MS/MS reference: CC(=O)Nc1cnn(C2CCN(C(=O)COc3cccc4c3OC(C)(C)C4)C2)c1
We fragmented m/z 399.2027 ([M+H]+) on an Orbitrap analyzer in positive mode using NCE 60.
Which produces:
68.0490	38	C4H6N+
69.0568	52	C4H7N+
70.0647	58	C4H8N+
82.0646	28	C5H8N+
91.0538	8	C7H7+
94.0646	22	C6H8N+
96.0439	31	C5H6NO+
111.0674	100
119.0854	5	C9H11+
135.0435	40	C8H7O2+
138.0655	6	C6H8N3O+
145.0643	7	C10H9O+
149.0594	6	C9H9O2+
155.0486	21
155.0605	6
159.0800	8	C11H11O+
161.0957	7	C11H13O+
177.0905	8	C11H13O2+
195.1232	6	C9H15N4O+
256.1329	70	C16H18NO2+
